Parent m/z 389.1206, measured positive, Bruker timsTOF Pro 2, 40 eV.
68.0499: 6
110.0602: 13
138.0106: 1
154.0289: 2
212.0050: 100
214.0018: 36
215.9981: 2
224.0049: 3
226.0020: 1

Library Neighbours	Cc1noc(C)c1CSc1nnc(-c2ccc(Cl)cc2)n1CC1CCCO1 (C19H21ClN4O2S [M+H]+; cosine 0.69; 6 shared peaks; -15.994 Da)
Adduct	[M+H]+
Formula	C19H21ClN4OS
Fragments	212.0050 C8H7ClN3S+; 110.0602 C6H8NO+; 68.0499 C4H6N+
Rdbe	11
Groups	thioether; benzene ring; aryl chloride
Smiles	Cc1noc(C)c1CSc1nnc(-c2ccccc2Cl)n1C1CCCC1
